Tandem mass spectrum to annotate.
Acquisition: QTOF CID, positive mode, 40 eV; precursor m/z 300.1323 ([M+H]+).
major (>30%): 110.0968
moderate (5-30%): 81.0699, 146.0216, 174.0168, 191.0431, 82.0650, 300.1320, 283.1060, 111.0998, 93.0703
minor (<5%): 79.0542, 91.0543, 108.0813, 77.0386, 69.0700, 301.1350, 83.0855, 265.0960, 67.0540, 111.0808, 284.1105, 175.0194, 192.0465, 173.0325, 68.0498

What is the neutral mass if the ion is [M+H]+? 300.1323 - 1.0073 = 299.1250 Da.
Elemental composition C14H16F3N3O (+1.6 ppm, RDBE 7), picked from 32 formulas within 10 ppm.
Interpreting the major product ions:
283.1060 C14H14F3N2O+, loss of ammonia (H3N)
191.0431 C7H6F3N2O+, loss of C7H11N
174.0168 C7H3F3NO+, loss of C7H14N2
146.0216 C6H3F3N+, loss of C8H14N2O
110.0968 C7H12N+, loss of C7H5F3N2O
82.0650 C5H8N+, loss of C9H9F3N2O
81.0699 C6H9+, loss of C8H8F3N3O
Answer: C14H16F3N3O, O=C(NC12CCCC1NCC2)c1cc(C(F)(F)F)ccn1
Stereochemistry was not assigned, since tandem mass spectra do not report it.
